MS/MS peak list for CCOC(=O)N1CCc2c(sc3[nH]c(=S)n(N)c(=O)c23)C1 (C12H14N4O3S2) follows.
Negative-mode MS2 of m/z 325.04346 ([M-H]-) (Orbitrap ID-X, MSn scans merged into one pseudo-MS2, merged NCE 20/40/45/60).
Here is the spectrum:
57.97555  45;
69.98820  5;
148.00999  3;
149.01778  4;
174.99710  2;
207.97681  8 [C8H4N2OS2-];
210.98772  3 [C7H5N3OS2-];
223.99564  100 [C8H6N3OS2-];
253.02224  9 [C9H9N4OS2-];
325.04228  19 [C12H13N4O3S2-]
